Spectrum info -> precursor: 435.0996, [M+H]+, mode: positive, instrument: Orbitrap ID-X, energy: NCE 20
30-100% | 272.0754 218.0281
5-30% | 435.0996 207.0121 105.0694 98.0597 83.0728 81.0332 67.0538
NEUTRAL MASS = 434.0923
PRECURSOR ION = C18H19F4N2O4S+
FRAGMENTS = 272.0754 C12H15FNO3S+; 218.0281 C8H9FNO3S+; 98.0597 C5H8NO+; 83.0728 C5H9N+; 81.0332 C5H5O+; 67.0538 C5H7+
FORMULA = C18H18F4N2O4S
RDBE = 9
GROUPS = methoxy, sulfonamide, benzene ring, pyridine, pyrrolidine, trifluoromethyl, aryl fluoride
SMILES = COc1ccc(F)cc1S(=O)(=O)N1CCC(COc2cccc(C(F)(F)F)n2)C1
